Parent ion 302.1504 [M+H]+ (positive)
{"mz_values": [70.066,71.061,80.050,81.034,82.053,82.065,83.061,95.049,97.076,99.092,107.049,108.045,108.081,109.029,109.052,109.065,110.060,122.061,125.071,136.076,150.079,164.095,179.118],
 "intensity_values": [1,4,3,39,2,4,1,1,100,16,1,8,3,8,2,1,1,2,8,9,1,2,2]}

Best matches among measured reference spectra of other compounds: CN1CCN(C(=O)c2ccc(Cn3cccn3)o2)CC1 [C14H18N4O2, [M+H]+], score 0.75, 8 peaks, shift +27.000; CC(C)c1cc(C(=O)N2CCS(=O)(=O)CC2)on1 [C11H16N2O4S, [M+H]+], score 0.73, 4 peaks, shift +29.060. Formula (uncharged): C16H19N3O3. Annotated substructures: amide; secondary amine; pyridine; piperazine; furan. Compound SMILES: c1ccn(Cc2ccc(C(=O)N3CCNC(C)C3)o2)c(=O)c1. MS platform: Bruker timsTOF Pro 2. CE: 40 eV. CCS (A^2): 165.0.
